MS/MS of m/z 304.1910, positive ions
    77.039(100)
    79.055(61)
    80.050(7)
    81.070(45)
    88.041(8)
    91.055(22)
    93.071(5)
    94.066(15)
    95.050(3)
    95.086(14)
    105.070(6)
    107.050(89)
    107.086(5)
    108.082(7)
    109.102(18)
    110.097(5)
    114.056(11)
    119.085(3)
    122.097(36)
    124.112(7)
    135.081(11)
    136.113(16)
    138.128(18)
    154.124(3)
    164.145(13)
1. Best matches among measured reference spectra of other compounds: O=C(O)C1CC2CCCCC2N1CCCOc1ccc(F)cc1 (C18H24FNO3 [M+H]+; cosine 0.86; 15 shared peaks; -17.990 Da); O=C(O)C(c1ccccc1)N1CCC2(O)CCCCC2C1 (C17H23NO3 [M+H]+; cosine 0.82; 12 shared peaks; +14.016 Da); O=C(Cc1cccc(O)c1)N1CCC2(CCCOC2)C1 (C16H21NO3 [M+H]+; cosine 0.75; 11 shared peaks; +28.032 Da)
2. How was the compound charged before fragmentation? [M+H]+
3. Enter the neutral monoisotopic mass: 303.1834
4. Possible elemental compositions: C18H25NO3 (+0.9 ppm), C12H26N5O2P (+4.3 ppm), C11H22FN7O2 (+6.0 ppm); 12 CHNOPSFCl formulas within 10 ppm
5. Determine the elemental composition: C18H25NO3
6. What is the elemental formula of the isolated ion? C18H26NO3+
7. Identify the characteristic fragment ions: 77.039 = phenyl
8. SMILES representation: O=C(O)C1CC2CCCCC2N1CCCOc1ccccc1
9. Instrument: Bruker timsTOF Pro 2
10. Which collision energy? 60 eV
11. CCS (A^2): 170.3
